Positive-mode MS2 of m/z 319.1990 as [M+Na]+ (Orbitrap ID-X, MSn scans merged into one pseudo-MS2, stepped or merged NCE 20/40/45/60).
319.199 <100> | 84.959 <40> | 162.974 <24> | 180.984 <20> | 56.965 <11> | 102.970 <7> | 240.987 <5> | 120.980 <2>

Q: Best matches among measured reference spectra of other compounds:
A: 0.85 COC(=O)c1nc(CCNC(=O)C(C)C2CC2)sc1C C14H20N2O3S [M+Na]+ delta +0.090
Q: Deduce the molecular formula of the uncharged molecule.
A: C16H28N2O3
Q: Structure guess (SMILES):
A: CC(C)CC1C(=O)NCCCN1C(=O)CCC1CCOC1
